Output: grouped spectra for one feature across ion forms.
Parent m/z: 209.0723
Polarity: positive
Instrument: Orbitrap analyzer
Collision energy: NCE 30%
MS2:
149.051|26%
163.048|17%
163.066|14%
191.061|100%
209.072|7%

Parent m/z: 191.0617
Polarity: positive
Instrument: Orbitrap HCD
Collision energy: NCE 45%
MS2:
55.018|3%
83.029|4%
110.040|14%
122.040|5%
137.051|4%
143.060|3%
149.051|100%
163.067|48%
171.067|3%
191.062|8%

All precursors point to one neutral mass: 208.0650 from 209.0723 as [M+H]+, 208.0650 from 191.0617 as [M+H-H2O]+.
{"formula": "C10H9FN2O2", "fragments": "from the [M+H]+ precursor, 191.061 C10H8FN2O+, 163.066 C9H8FN2+, 149.051 C8H6FN2+", "smiles": "O=C(O)CCc1nc2c(F)cccc2[nH]1", "name": "3-(4-fluoro-1H-1,3-benzodiazol-2-yl)propanoic acid"}
